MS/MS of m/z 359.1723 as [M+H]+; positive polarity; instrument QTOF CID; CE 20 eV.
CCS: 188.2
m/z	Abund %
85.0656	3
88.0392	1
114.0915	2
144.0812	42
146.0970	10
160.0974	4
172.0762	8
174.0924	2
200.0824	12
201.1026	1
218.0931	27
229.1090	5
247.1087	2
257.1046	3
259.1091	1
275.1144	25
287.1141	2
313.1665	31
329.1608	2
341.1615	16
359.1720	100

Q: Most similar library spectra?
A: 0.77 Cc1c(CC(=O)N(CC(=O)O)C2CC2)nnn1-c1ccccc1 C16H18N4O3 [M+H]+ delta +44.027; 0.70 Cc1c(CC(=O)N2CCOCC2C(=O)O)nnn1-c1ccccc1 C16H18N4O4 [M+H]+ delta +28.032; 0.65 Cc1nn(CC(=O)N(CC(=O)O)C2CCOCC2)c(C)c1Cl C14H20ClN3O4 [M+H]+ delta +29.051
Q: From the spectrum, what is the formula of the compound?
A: C18H22N4O4
Q: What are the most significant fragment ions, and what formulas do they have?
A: 341.1615 C18H21N4O3+; 313.1665 C17H21N4O2+; 275.1144 C13H15N4O3+; 218.0931 C11H12N3O2+; 200.0824 C11H10N3O+
Q: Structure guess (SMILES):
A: OC(=O)CN(C(=O)Cc1nnn(-c2ccccc2)c1C)C1CCOCC1
Q: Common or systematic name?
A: 2-[2-(5-methyl-1-phenyl-1H-1,2,3-triazol-4-yl)-N-(oxan-4-yl)acetamido]acetic acid
